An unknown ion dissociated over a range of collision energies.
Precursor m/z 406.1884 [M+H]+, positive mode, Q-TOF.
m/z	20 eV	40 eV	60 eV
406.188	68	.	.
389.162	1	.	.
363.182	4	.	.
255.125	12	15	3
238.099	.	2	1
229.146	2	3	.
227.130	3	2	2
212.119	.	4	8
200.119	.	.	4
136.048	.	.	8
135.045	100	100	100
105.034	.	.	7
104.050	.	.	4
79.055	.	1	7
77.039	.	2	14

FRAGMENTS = 255.125 C14H15N4O+, 135.045 C8H7O2+, 77.039 C6H5+
FORMULA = C22H23N5O3
SMILES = O=C(NCc1ccc2c(c1)OCO2)N1CCCC(c2n[nH]c(-c3ccccc3)n2)C1
NAME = N-[(1,3-dioxaindan-5-yl)methyl]-3-(5-phenyl-1H-1,2,4-triazol-3-yl)piperidine-1-carboxamide
